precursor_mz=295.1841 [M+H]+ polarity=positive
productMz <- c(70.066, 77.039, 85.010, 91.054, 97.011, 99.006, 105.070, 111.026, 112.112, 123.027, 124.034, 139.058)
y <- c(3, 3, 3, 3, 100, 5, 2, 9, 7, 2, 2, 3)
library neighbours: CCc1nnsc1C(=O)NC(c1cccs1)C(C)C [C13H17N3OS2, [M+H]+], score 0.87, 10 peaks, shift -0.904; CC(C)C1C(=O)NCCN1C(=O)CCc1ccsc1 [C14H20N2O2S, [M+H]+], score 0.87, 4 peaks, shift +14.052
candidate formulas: C16H26N2OS (+0.8 ppm), C21H23F (-5.3 ppm), C15H31ClOS (-5.4 ppm), C16H23FN2O2 (+8.4 ppm), C18H24F2O (-9.2 ppm); 16 CHNOPSFCl formulas within 10 ppm
formula: C16H26N2OS
fragments: 139.058 C8H11S+, 112.112 C7H14N+, 97.011 C5H5S+
smiles: CC1CCN(CC(=O)NC(c2cccs2)C(C)C)CC1
instrument: Bruker timsTOF Pro 2
collision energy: 60 eV
ccs: 174.5
